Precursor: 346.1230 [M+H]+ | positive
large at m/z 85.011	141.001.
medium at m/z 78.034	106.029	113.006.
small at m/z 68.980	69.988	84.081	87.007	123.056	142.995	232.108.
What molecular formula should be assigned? C17H19N3O3S. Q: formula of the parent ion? C17H20N3O3S+. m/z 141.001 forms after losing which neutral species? C11H15N3O. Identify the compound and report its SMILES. CSc1ccc(C(=O)N2CCC(NC(=O)c3cccnc3)CC2)o1. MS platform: Bruker timsTOF Pro 2. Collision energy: 40 eV. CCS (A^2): 176.9.
